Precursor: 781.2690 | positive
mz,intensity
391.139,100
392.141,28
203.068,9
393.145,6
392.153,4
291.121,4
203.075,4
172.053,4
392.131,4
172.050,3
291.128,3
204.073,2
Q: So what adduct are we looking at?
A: [2M+H]+
Q: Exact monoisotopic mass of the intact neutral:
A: 390.1304
Q: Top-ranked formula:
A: C19H17F3N4O2
Q: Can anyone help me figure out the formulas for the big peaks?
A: 172.050 C9H6N3O+
Q: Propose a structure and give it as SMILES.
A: n1cnn(-c2ccc(C(=O)NCc3ccc(COCC(F)(F)F)cc3)cc2)c1
Q: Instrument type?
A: Bruker timsTOF Pro 2
Q: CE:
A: stepped 20/40/60 eV
Q: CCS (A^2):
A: 273.2
